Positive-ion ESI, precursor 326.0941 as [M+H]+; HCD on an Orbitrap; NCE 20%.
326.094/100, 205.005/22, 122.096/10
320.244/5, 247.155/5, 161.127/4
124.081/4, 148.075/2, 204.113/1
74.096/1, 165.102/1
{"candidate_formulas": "C19H16ClNO2 (-0.4 ppm), C15H14F3N3S (+2.4 ppm), C7H18F3N5O2S2 (+4.4 ppm); 33 CHNOPSFCl formulas within 5 ppm", "formula": "C19H16ClNO2", "precursor_ion": "C19H17ClNO2+", "groups": "amide, benzene ring, aryl chloride", "smiles": "c1cc(C)c(NC(=O)C2=Cc3cc(Cl)ccc3OC=C2)c(C)c1"}
